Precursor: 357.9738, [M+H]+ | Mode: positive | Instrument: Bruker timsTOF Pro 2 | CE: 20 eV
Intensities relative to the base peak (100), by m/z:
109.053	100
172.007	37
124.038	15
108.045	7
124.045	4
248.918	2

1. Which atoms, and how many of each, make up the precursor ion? C13H13BrNO4S+
2. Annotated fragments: 172.007 C6H6NO3S+; 109.053 C6H7NO+; 108.045 C6H6NO+
3. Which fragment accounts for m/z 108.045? C6H6NO+
4. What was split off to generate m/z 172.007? C7H7BrO
5. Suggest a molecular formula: C13H12BrNO4S
6. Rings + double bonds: 8
7. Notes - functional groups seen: phenol, methoxy, aniline nitrogen, sulfonamide, benzene ring, aryl bromide
8. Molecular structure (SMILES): c1ccc(NS(=O)(=O)c2cc(Br)ccc2OC)cc1O
